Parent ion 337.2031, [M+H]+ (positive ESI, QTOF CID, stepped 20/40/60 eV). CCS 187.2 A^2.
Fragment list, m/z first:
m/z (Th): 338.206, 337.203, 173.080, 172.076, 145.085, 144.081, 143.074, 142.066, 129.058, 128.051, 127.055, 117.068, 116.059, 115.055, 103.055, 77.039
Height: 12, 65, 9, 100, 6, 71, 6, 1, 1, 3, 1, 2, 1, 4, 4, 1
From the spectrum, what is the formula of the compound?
C20H24N4O
Translate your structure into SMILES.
Cn1cc(C2CCN(Cc3cc4ccccc4n(C)c3=O)CC2)cn1
Proposed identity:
1-methyl-3-{[4-(1-methyl-1H-pyrazol-4-yl)piperidin-1-yl]methyl}-1,2-dihydroquinolin-2-one
